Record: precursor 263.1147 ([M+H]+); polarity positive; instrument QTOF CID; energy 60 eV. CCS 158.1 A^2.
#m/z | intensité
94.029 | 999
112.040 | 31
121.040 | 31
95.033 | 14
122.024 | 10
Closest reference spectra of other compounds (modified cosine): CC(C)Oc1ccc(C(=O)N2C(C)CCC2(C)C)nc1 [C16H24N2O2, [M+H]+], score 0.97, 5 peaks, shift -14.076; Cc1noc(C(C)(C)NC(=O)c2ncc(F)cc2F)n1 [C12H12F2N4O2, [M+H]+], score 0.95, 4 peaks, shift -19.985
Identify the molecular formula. C12H14N4O3
Structural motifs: amide, pyridine
Name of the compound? 3-hydroxy-N-[1-(5-methyl-1,2,4-oxadiazol-3-yl)propyl]pyridine-2-carboxamide
Enter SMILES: CCC(NC(=O)c1ncccc1O)c1noc(C)n1
